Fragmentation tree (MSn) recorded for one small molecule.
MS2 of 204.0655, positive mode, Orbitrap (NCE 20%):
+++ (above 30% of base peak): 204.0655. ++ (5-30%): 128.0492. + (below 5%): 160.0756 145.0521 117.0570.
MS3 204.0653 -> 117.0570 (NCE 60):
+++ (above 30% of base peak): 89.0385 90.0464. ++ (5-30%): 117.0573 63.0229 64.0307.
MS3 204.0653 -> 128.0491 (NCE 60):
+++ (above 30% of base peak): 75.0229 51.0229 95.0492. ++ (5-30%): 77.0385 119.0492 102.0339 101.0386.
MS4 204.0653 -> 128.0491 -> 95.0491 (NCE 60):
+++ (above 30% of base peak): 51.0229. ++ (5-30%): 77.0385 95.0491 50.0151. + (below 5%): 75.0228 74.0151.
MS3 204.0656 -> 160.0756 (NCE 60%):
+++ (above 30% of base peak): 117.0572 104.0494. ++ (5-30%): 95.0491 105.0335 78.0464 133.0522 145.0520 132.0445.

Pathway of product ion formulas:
C11H10NO3+ -(C3H3O3)-> C8H7N+
C11H10NO3+ -(C2H4O3)-> C9H6N+
C11H10NO3+ -(CO2)-> C10H10NO+
{"adduct": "[M+H]+", "formula": "C11H9NO3", "smiles": "COc1cnc2ccccc2c1C(=O)O"}
